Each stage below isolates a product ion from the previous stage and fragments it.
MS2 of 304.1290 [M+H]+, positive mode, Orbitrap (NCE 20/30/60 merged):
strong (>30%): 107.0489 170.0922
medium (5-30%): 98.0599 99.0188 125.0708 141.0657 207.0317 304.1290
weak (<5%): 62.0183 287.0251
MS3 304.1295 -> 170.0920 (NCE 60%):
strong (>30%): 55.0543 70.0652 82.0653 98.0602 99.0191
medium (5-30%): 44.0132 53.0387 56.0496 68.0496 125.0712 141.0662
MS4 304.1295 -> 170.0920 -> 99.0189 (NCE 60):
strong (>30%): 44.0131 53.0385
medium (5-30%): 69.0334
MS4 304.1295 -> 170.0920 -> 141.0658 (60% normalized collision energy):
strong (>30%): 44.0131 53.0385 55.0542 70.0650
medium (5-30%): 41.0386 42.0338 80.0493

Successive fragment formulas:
C15H18N3O4+ -(C8H6O2)-> C7H12N3O2+ -(C4H9N)-> C3H3N2O2+
C15H18N3O4+ -(C8H6O2)-> C7H12N3O2+ -(CH3N)-> C6H9N2O2+
Formula	C15H17N3O4
Smiles	O=C1NC(=O)C2(CCCN(C(=O)Cc3ccc(O)cc3)C2)N1
